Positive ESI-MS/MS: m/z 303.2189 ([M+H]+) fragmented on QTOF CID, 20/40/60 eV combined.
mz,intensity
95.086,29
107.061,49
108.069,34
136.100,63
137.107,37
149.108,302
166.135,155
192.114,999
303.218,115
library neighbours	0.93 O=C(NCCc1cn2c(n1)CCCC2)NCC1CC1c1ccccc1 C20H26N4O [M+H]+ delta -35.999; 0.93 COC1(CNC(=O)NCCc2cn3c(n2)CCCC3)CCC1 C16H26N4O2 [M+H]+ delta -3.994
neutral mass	302.2107
candidate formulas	C16H31ClN2O (-2.9 ppm), C17H26N4O (+3.2 ppm), C16H30O5 (+7.6 ppm), C14H30N4OS (-8.0 ppm), C10H23FN10 (+8.3 ppm); 9 CHNOPSFCl formulas within 10 ppm
formula	C17H26N4O
fragments	192.114 C10H14N3O+, 166.135 C9H16N3+, 149.108 C9H13N2+
smiles	O=C(NCCc1cn2c(n1)CCCC2)NC(C1CC1)C1CC1
